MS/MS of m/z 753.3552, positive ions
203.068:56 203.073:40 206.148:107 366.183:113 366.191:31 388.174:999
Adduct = [2M+Na]+
Neutral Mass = 365.1838
Formula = C19H27NO6
Fragments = 388.174 C19H27NNaO6+; 203.068 C10H12NaO3+
Groups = carboxylic acid, amide, benzene ring, morpholine
Smiles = CCOc1cc(C(=O)N2CCOCC2CC(C)C)ccc1OCC(=O)O
Name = 2-{2-ethoxy-4-[3-(2-methylpropyl)morpholine-4-carbonyl]phenoxy}acetic acid
Instrument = Bruker timsTOF Pro 2
Collision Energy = stepped 20/40/60 eV
Ccs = 273.3
